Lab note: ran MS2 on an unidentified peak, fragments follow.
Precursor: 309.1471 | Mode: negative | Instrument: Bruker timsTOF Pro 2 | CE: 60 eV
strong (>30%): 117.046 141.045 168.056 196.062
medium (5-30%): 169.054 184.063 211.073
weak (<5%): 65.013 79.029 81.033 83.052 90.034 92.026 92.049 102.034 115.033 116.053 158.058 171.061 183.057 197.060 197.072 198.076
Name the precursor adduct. [M-H]-
Precursor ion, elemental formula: C16H17N6O-
What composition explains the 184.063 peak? C9H6N5-
What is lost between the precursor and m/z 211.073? C6H10O
Suggest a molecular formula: C16H18N6O
Molecular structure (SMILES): OCC(CNc1ccc2nnc(-c3ccncc3)n2n1)C1CC1
